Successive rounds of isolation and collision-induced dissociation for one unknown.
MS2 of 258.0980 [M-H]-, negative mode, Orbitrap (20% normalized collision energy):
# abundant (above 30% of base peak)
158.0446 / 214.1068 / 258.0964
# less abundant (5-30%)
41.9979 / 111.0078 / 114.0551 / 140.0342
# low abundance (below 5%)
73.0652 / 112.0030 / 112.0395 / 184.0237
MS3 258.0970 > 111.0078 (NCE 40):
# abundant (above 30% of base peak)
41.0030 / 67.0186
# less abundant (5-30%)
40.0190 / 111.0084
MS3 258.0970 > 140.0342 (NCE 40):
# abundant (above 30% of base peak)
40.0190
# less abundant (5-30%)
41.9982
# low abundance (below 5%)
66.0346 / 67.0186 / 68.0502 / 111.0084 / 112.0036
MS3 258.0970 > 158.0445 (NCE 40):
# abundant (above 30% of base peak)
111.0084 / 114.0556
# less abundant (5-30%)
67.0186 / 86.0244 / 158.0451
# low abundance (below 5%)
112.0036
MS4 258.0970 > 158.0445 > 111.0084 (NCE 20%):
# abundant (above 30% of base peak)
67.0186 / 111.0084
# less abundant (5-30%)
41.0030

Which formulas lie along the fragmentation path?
C11H16NO6- -(C6H13NO3)-> C5H3O3-
FORMULA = C11H17NO6
SMILES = CC(C)(C)OC(=O)N1CCC(C(=O)O)C1C(=O)O
